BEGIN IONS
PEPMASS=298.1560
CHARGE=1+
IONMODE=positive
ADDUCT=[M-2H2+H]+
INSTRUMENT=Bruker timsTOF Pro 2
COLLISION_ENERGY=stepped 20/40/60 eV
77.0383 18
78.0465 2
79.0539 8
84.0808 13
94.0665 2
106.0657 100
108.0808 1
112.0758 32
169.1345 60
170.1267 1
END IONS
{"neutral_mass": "301.1790", "candidate_formulas": "C16H28ClNO2 (-2.8 ppm), C17H23N3O2 (+3.3 ppm), C11H25F2N3O4 (-4.3 ppm), C14H24F5N (-9.5 ppm); 16 CHNOPSFCl formulas within 10 ppm", "formula": "C17H23N3O2", "diagnostic_ions": "84.0808 = tetrahydropyridinium (piperidine type); 77.0383 = phenyl", "rdbe": "8", "groups": "amide; aniline nitrogen; benzene ring; piperidine", "smiles": "O=C(NC1CC1)C1CCN(C(=O)CNc2ccccc2)CC1"}
